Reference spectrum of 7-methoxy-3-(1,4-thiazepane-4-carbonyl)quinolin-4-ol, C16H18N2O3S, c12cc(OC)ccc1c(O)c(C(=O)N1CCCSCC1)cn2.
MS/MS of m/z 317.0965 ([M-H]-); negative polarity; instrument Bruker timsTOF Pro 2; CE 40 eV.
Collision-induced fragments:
116.0542/100  230.0699/87  186.0195/68  228.0548/66  159.0330/66  187.0277/57  174.0559/50  173.0475/49.
CCS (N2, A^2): 175.4
